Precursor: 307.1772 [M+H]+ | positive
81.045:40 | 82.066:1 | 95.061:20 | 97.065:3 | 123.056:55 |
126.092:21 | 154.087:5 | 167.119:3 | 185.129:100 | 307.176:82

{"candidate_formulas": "C15H22N4O3 (+2.4 ppm), C13H27N2O4P (-3.0 ppm), C10H23ClN8O (+5.2 ppm), C12H26N4O3S (-8.6 ppm); 15 CHNOPSFCl formulas within 10 ppm", "formula": "C15H22N4O3", "fragments": "185.129 C9H17N2O2+; 123.056 C6H7N2O+; 81.045 C4H5N2+", "smiles": "CNC(=O)C12CCOCC1CN(C(=O)CCc1c[nH]cn1)C2", "name": "(3aR,7aR)-2-[3-(1H-imidazol-4-yl)propanoyl]-N-methyl-octahydropyrano[3,4-c]pyrrole-7a-carboxamide", "instrument": "Bruker timsTOF Pro 2", "collision_energy": "20/40/60 eV combined", "ccs": "175.9"}
